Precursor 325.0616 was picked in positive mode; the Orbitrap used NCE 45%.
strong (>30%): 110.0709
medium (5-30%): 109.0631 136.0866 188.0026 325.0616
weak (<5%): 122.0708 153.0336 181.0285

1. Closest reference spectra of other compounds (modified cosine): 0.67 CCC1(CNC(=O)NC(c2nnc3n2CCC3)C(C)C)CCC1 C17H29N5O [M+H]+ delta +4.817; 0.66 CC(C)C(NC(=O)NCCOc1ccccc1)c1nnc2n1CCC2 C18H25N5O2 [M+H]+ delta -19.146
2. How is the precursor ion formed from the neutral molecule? [M+H]+
3. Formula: C14H14Cl2N4O
4. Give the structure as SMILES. CC(C(=O)Nc1cc(Cl)ccc1Cl)N1CCn2ccnc21
